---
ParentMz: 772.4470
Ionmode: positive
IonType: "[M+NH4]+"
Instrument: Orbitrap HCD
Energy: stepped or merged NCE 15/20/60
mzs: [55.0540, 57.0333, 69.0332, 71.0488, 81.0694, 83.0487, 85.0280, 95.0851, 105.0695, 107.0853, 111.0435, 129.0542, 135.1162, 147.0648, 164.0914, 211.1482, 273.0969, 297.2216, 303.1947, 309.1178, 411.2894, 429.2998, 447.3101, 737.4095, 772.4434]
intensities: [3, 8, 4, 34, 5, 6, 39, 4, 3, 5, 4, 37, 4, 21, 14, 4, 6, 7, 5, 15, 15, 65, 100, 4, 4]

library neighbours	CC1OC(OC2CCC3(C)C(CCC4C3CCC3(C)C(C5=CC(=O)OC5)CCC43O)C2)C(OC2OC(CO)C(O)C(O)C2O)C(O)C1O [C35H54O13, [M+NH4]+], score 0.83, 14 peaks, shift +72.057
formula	C39H62O14
class	Lipids and lipid-like molecules / Steroids and steroid derivatives
smiles	C1(O)C(O)C(C)OC(OC2C(OC3CCC4(C)C(C3)C(=O)CC3C4CCC4(C)C3CC3OC5(CCC(C)CO5)C(C)C34O)OC(CO)C(O)C2O)C1O
name	25(R)-3
